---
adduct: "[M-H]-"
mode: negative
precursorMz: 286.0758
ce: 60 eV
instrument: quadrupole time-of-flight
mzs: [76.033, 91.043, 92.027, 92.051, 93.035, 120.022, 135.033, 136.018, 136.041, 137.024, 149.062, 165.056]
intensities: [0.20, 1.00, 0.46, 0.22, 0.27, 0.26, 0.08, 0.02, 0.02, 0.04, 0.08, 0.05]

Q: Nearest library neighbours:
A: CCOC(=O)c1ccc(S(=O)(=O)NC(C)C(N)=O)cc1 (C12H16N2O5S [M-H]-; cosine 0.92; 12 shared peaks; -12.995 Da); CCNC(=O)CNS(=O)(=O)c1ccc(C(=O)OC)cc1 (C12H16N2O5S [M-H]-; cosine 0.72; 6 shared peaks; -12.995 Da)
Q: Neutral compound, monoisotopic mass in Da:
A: 287.0827
Q: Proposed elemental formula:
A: C12H17NO5S
Q: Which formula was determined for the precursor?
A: C12H16NO5S-
Q: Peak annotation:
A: 120.022 C7H4O2-; 93.035 C6H5O-; 92.027 C6H4O-
Q: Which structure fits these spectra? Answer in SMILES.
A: CCOC(=O)c1ccc(S(=O)(=O)NC(C)CO)cc1
